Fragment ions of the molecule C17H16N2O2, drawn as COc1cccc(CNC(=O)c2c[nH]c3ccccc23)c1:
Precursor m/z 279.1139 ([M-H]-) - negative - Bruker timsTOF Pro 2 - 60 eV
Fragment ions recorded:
strong (>30%): 116.051 [C8H6N-]
medium (5-30%): 115.043 [C8H5N-] 120.046 [C7H6NO-] 141.045 [C9H5N2-]
Collision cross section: 168.8
